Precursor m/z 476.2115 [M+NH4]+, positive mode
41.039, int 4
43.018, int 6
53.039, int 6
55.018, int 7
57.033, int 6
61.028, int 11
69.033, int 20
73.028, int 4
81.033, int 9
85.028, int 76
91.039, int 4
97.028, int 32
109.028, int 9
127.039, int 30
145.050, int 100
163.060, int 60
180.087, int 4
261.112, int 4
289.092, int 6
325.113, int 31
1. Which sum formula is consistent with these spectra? C21H30O11
2. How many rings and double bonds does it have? 7
3. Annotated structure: C=CCc1ccc(OC2OC(COC3OC(CO)C(O)C(O)C3O)C(O)C(O)C2O)cc1
4. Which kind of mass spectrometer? Orbitrap ID-X, MSn scans merged into one pseudo-MS2
5. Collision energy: stepped or merged NCE 15/20/40/60
